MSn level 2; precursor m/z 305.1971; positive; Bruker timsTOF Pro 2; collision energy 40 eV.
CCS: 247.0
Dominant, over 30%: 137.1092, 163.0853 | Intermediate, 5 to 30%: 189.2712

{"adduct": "[M+H]+", "formula": "C16H24N4O2", "fragments": "163.0853 C9H11N2O+, 137.1092 C8H13N2+", "smiles": "CCC(=O)N1CCC(NC(=O)Nc2c(C)cc(C)nc2C)C1"}
